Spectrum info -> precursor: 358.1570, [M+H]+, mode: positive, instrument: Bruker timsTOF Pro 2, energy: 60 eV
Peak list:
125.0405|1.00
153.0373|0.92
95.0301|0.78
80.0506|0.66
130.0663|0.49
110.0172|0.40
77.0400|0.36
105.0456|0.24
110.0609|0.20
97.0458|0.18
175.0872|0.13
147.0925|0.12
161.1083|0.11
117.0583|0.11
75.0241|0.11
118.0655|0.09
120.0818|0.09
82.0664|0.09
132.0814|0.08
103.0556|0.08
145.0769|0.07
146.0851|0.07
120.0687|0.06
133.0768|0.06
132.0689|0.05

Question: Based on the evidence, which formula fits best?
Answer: C19H20FN3O3
Question: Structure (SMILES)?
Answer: c1cnccc1C1C(CNC(=O)c2ccc(F)c(OC)c2)CC(=O)N1C
